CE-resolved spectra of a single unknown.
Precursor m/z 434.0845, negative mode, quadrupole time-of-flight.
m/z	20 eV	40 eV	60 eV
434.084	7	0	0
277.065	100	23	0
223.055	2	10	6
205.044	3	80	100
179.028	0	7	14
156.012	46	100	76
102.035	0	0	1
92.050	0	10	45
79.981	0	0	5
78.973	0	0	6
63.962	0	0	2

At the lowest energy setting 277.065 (C13H13N2O3S-) is the base peak; at the highest, 205.044 (C10H9N2OS-) is.
Which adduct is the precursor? [M-H]-. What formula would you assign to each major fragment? 277.065 C13H13N2O3S-; 205.044 C10H9N2OS-; 179.028 C8H7N2OS-; 156.012 C6H6NO2S-. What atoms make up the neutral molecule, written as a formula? C19H21N3O5S2. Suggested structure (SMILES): Cc1sc2nc(C(C)OC(=O)CCNS(=O)(=O)c3ccccc3)[nH]c(=O)c2c1C. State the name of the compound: 1-{5,6-dimethyl-4-oxo-3H,4H-thieno[2,3-d]pyrimidin-2-yl}ethyl 3-benzenesulfonamidopropanoate.
